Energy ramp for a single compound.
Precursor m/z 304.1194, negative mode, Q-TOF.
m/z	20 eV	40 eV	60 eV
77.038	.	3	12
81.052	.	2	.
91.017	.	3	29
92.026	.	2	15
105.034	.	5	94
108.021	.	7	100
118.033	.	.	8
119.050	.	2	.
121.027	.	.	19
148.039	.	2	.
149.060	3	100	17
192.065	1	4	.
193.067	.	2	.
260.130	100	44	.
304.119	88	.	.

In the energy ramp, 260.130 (C15H18NO3-) starts as the base peak and 108.021 (C6H4O2-) ends as it.
adduct: [M-H]-
fragments: 260.130 C15H18NO3-; 149.060 C9H9O2-; 121.027 C7H5O2-; 108.021 C6H4O2-; 105.034 C7H5O-; 92.026 C6H4O-; 91.017 C6H3O-; 77.038 C6H5-
formula: C16H19NO5
smiles: O=C(O)C1CCCN(C(=O)c2ccc3c(c2)OCCCO3)C1
